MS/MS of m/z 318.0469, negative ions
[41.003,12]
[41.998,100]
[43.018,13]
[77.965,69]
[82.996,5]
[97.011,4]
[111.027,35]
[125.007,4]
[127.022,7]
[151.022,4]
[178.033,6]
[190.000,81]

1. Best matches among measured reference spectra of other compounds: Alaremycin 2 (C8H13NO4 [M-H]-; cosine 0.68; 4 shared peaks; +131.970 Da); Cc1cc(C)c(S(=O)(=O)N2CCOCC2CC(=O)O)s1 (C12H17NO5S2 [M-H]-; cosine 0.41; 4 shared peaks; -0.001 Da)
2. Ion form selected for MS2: [M-H]-
3. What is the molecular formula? C12H17NO5S2
4. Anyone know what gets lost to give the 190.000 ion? C6H8O3
5. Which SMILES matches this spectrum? Cc1cc(S(=O)(=O)NC(=O)CC2OCCCO2)sc1C
6. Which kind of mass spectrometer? Orbitrap ID-X
7. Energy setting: 60% (normalized)
